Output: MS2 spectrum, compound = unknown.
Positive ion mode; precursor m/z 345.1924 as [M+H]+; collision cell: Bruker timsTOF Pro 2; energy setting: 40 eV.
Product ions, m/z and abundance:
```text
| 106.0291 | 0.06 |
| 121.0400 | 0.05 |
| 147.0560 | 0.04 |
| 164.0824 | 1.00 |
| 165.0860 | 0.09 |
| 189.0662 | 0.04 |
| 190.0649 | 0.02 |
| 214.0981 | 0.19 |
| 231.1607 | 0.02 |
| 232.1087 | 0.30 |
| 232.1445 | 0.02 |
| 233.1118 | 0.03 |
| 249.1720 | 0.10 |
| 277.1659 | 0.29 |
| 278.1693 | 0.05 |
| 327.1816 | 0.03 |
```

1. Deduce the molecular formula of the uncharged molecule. C18H24N4O3
2. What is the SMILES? CC(C)CC1C(=O)NCCN1C(=O)c1ccnc(NC(=O)C2CC2)c1
3. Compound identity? N-{4-[2-(2-methylpropyl)-3-oxopiperazine-1-carbonyl]pyridin-2-yl}cyclopropanecarboxamide
